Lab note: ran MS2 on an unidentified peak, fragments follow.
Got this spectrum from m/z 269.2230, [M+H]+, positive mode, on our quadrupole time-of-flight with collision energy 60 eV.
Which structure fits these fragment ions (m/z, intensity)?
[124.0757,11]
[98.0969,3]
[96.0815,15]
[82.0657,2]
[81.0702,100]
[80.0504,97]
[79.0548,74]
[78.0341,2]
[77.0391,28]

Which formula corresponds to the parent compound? C15H28N2O2
What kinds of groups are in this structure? urea, piperidine, pyrrolidine
Canonical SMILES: N(CCC(OCC)C(C)C)C(=O)N1CC2CCC1C2
